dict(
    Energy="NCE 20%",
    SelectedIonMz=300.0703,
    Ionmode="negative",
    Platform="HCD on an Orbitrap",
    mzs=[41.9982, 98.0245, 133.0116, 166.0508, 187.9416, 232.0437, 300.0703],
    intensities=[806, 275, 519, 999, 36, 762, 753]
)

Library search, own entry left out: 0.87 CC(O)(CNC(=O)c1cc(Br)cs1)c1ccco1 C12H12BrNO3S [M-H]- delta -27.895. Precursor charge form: [M-H]-. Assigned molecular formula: C16H15NO3S. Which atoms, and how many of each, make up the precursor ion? C16H14NO3S-. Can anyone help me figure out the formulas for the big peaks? 232.0437 C12H10NO2S-, 166.0508 C8H8NO3-, 133.0116 C8H5S-, 98.0245 C4H4NO2-, 41.9982 CNO-. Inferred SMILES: CC(O)(CNC(=O)c1cc2ccccc2s1)c1ccco1.
